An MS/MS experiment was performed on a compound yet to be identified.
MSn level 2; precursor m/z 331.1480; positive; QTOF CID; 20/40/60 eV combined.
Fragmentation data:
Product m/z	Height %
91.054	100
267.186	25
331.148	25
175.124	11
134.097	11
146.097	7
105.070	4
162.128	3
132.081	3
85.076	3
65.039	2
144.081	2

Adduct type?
[M+H]+
What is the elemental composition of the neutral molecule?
C18H22N2O2S
Output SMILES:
CN1CCN(S(=O)(=O)Cc2ccccc2)C(c2ccccc2)C1
